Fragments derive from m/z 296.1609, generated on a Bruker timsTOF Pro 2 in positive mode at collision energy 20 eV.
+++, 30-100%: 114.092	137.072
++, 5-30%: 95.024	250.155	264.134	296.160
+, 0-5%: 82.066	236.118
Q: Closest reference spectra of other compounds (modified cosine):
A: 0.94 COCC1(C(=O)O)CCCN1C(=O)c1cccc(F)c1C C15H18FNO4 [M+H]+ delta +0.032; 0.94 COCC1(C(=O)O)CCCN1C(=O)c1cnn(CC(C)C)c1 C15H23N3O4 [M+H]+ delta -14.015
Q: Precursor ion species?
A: [M+H]+
Q: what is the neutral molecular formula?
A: C14H21N3O4
Q: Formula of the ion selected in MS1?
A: C14H22N3O4+
Q: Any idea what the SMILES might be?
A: O=C(c1cnn(CCC)c1)N1CCCC1(COC)C(=O)O
